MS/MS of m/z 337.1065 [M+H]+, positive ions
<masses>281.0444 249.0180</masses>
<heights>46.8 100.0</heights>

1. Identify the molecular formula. C15H17ClN4O3
2. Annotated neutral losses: C4H8 (butene) to 281.0444
3. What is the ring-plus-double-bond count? 9
4. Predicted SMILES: COC(=O)c1cc(NC(=O)c2ncn(C(C)(C)C)n2)ccc1Cl
5. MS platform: Bruker timsTOF Pro 2
6. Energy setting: 20 eV
7. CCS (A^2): 274.1
